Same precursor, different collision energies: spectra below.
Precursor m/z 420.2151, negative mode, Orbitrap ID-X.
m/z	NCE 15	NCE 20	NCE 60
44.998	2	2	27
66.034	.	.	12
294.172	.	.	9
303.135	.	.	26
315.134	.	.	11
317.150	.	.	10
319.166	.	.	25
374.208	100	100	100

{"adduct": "[M+HCOO]-", "fragments": "374.208 C21H24N7-; 319.166 C18H19N6-; 315.134 C18H15N6-; 303.135 C17H15N6-; 66.034 C4H4N-", "formula": "C21H25N7", "class": "Diazinanes / Piperazines", "smiles": "n1c(Nc2cc(C)[nH]n2)cc(N2CCN(C)CC2)nc1C=Cc1ccccc1"}
